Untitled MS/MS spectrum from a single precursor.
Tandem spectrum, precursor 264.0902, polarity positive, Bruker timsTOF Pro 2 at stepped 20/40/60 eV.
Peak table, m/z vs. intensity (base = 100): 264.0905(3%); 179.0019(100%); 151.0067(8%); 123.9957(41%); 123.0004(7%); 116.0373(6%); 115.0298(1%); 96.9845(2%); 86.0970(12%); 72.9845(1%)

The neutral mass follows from [M+H]+ as 264.0902 - 1.0073 = 263.0829 Da.
Elemental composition C13H14ClN3O (+1.5 ppm, RDBE 8), picked from 23 formulas within 10 ppm.
Peak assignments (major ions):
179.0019 C8H4ClN2O+, loss of C5H11N
151.0067 C7H4ClN2+, loss of C6H11NO
116.0373 C7H4N2+, loss of C6H11ClNO
86.0970 C5H12N+, loss of C8H3ClN2O
The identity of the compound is C1CC1(CC)NC(=O)c1n[nH]c2ccc(Cl)cc12, formula C13H14ClN3O.
